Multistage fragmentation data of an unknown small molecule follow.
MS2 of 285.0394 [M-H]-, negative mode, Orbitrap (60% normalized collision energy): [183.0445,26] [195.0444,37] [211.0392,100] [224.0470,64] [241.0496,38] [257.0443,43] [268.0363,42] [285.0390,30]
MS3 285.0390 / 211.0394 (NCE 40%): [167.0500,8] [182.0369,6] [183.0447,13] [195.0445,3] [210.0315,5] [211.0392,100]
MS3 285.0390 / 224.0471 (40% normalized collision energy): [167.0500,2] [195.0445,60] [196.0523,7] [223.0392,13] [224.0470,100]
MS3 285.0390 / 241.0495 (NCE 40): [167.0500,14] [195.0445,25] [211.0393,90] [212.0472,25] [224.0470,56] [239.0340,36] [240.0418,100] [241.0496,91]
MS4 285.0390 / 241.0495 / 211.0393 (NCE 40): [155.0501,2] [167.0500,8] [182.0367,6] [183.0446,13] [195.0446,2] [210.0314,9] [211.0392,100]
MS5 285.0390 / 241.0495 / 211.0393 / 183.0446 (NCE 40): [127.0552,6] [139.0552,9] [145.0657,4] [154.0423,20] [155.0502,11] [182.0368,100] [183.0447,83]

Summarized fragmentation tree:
C15H9O6-, minus C2H2O3 gives C13H7O3-
C15H9O6-, minus CHO3 gives C14H8O3-
C15H9O6-, minus CO2 gives C14H9O4-, minus CH2O gives C13H7O3-, minus CO gives C12H7O2-
FORMULA: C15H10O6
NP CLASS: Polyketides; Polycyclic aromatic polyketides; Anthraquinones and anthrones
SMILES: OCc1cc(O)c2c(c1)C(=O)c1cc(O)cc(O)c1C2=O
NAME: Citreorosein
